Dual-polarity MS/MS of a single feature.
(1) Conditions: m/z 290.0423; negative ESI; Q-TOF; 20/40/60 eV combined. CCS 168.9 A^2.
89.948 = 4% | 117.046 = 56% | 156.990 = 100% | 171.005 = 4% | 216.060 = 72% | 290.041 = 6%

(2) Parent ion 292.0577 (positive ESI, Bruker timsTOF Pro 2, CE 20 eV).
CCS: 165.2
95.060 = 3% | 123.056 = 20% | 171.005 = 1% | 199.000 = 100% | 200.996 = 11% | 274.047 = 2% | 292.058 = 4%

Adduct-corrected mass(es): 291.0496 from 290.0423 as [M-H]-, 291.0504 from 292.0577 as [M+H]+.
1. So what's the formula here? C13H13N3OS2
2. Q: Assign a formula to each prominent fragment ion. from the [M-H]- precursor, 171.005 C6H7N2S2-, 156.990 C5H5N2S2-
3. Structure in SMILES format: O=C(CSc1nnc(C2CC2)s1)Nc1ccccc1
